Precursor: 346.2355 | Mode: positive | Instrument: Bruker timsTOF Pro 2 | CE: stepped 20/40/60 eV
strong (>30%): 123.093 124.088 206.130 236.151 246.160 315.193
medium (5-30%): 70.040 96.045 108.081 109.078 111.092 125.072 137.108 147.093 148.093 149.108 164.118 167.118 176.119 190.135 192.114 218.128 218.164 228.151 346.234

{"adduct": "[M+H]+", "neutral_mass": "345.2277", "fragments": "315.193 C16H23N6O+; 246.160 C14H20N3O+; 236.151 C11H18N5O+; 206.130 C11H16N3O+; 123.093 C7H11N2+", "formula": "C17H27N7O", "rdbe": "8", "smiles": "Cc1nn(C)c(C)c1C1C(NC(C)CCn2cncn2)CC(=O)N1C"}
